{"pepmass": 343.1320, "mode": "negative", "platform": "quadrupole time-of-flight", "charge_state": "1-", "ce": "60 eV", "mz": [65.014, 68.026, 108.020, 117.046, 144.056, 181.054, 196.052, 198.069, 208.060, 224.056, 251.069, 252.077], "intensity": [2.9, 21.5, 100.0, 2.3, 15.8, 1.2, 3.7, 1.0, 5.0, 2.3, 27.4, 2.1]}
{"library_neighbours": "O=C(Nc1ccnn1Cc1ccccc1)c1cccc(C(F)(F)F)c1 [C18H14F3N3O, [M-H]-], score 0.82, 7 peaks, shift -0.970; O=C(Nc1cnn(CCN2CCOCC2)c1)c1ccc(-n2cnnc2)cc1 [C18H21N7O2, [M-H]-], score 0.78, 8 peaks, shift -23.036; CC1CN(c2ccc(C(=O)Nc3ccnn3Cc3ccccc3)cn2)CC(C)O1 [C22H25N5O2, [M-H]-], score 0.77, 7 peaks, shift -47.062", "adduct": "[M-H]-", "neutral_mass": "344.1386", "candidate_formulas": "C19H16N6O (+2.1 ppm), C13H26FO7P (-2.2 ppm), C11H17F5N6O (+2.5 ppm), C13H21ClN6O3 (+8.5 ppm); 70 CHNOPSFCl formulas within 10 ppm", "formula": "C19H16N6O", "groups": "amide, benzene ring, pyrazole", "smiles": "O=C(Nc1ccn(Cc2ccccc2)n1)c1ccc(-n2cnnc2)cc1"}
